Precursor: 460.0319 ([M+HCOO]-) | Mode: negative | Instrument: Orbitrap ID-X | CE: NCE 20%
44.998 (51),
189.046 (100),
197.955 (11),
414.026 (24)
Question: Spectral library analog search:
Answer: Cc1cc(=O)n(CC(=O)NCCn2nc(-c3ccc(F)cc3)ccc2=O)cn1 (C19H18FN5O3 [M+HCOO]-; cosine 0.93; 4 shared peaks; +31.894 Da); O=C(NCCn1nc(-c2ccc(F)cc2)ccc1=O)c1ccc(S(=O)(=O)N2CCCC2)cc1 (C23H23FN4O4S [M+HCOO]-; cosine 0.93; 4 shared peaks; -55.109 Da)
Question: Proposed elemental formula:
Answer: C19H15BrFN3O2
Question: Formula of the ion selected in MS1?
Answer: C20H16BrFN3O4-
Question: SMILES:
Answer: O=C(NCCn1nc(-c2ccc(F)cc2)ccc1=O)c1cccc(Br)c1
